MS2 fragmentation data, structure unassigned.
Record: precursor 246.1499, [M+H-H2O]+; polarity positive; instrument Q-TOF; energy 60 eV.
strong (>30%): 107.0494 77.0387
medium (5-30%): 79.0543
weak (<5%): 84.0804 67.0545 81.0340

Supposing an [M+H-H2O]+ ion, M works out to 246.1499 + 17.0033 = 263.1532 Da.
Neutral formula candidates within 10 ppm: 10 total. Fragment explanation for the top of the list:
C8H21N7OS +1.4 ppm, 100%
C15H21NO3 +4.0 ppm, 100%
C9H22N5O2P +7.9 ppm, 100%
Fragment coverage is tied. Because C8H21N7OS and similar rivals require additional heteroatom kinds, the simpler C15H21NO3 is chosen (+4.0 ppm; RDBE 6).
Key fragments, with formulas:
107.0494 C7H7O+, loss of C8H13NO; hydroxybenzyl
79.0543 C6H7+, loss of C9H13NO2
77.0387 C6H5+, loss of C9H15NO2; phenyl
Possible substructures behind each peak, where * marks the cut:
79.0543 *c1ccc(*)cc1
77.0387 *c1ccc(*)cc1
Structure: CCOc1ccc(CC(=O)NCC2(O)CCC2)cc1 (C15H21NO3).
